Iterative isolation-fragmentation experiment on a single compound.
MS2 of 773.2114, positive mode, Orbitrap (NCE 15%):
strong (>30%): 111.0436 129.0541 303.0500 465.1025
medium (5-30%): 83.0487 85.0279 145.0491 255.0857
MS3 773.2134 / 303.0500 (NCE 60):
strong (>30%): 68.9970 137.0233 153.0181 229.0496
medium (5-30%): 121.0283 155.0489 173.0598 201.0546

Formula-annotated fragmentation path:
C33H41O21+, minus C18H30O14 gives C15H11O7+
adduct	[M+H]+
formula	C33H40O21
class	Phenylpropanoids and polyketides > Flavonoids > Flavonoid glycosides
smiles	CC1OC(Oc2c(-c3ccc(O)c(O)c3)oc3cc(OC4OC(CO)C(O)C(O)C4O)cc(O)c3c2=O)C(O)C(O)C1OC1OC(CO)C(O)C(O)C1O
